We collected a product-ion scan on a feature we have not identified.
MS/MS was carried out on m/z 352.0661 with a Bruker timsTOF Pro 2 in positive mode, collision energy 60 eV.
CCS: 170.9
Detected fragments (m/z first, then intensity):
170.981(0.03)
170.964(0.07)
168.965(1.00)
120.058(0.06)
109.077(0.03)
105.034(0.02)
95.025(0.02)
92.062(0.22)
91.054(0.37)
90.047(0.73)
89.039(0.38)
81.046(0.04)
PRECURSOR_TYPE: [M+H]+. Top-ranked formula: C15H18BrN3O2. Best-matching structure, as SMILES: COc1c(Br)cccc1CNC1CCOC1c1ccn[nH]1.
